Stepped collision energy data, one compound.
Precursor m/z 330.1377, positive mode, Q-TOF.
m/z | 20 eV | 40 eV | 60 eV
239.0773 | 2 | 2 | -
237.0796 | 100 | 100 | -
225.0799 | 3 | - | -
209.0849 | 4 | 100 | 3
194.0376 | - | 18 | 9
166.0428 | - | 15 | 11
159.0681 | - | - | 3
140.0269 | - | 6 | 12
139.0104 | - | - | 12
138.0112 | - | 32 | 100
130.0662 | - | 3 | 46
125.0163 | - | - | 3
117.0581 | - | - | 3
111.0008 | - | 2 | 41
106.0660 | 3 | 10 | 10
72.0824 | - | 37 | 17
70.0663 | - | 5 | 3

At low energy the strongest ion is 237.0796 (C12H14ClN2O+), but at high energy 138.0112 (C7H5ClN+) outgrows it.
1. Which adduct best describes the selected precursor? [M+H]+
2. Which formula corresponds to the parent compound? C18H20ClN3O
3. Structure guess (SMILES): CN(CCc1ccncc1)C1CCN(c2ccccc2Cl)C1=O
